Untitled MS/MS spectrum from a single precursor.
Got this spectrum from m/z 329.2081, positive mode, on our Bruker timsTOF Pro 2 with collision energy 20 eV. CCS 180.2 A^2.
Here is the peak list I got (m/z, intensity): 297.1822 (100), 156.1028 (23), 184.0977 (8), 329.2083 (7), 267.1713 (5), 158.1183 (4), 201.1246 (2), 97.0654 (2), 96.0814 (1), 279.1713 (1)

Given [M+H]+, one obtains M = 329.2081 - 1.0073 = 328.2008 Da.
The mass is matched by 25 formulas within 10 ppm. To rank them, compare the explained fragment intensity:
C16H28N2O5 +3.1 ppm, 99%
C14H30F2N2O2S +3.7 ppm, 82%
C9H28N8O3S +1.0 ppm, 71%
C11H29ClN6O3 +5.7 ppm, 71%
C14H25FN6O2 -4.5 ppm, 21%
Looks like C16H28N2O5 is the answer: fragments fit, +3.1 ppm, RDBE 4.
Fragment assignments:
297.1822 C15H25N2O4+, loss of methanol (CH4O)
267.1713 C14H23N2O3+, loss of C2H6O2
184.0977 C9H14NO3+, loss of C7H15NO2
158.1183 C8H16NO2+, loss of C8H13NO3
156.1028 C8H14NO2+, loss of C8H15NO3
Verdict: COC(=O)C1(C)CN(C(=O)NCC2(OC)CCOCC2)CC1C (formula C16H28N2O5).
